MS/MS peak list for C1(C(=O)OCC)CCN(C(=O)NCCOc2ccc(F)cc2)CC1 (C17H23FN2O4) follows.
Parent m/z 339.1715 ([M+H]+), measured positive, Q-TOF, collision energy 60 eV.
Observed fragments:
strong (>30%): 84.081 112.077
medium (5-30%): 67.055 68.049 77.039 82.065 94.066 109.046 110.061 128.071 199.108
weak (<5%): 65.039 69.069 84.044 92.050 93.057 95.030 95.050 99.056 113.060
